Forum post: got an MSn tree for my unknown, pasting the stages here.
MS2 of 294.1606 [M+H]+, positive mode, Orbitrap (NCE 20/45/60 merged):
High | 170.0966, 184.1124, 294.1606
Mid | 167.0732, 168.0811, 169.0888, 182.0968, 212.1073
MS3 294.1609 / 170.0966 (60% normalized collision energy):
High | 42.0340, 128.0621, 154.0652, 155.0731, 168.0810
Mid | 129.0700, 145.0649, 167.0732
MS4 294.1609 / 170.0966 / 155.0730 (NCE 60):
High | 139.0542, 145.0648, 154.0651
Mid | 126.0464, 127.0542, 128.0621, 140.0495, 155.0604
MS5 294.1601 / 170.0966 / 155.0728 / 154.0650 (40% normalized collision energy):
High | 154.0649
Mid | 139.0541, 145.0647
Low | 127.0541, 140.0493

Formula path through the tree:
C18H20N3O+, minus C6H8N2O gives C12H12N+, minus CH3 gives C11H9N+, minus H gives C11H8N+
Formula: C18H19N3O
Class: Carbazoles
Smiles: c1(C)nccn1CC1CCc2c(c3ccccc3n2C)C1=O
Name: ondansetron
